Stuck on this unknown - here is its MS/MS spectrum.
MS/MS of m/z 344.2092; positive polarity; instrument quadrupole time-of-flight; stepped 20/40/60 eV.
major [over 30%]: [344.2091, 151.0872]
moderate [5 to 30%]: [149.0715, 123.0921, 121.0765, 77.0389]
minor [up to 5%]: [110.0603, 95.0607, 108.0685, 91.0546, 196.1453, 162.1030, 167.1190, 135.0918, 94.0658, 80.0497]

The [M+H]+ assignment implies a neutral mass of 344.2092 - 1.0073 = 343.2019 Da.
27 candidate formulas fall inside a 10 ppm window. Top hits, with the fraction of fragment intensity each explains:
C15H26FN5O3 -0.1 ppm, 98%
C16H30N3O3P -1.6 ppm, 100%
C18H25N5O2 +3.2 ppm, 98%
C15H29N5O2S -6.6 ppm, 98%
Parsimony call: C18H25N5O2 (+3.2 ppm, RDBE 9) beats C16H30N3O3P, which covers the fragments equally but needs more heteroatom kinds.
Taking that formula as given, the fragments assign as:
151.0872 C8H11N2O+, loss of C10H15N3O
149.0715 C8H9N2O+, loss of C10H17N3O
123.0921 C7H11N2+, loss of C11H15N3O2
121.0765 C7H9N2+, loss of C11H17N3O2
110.0603 C6H8NO+, loss of C12H18N4O
108.0685 C6H8N2+, loss of C12H18N3O2
95.0607 C5H7N2+, loss of C13H19N3O2
Bond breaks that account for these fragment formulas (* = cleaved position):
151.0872 *C(=O)c1cc(C)nnc1CC
149.0715 *C(=O)c1cc(C)nnc1CC
123.0921 *c1cc(C)nnc1CC
121.0765 *c1cc(C)nnc1CC
We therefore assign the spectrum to CCc1nnc(C)cc1C(=O)N1CC(COC)C(c2cnn(C)c2)C1, a compound of formula C18H25N5O2.
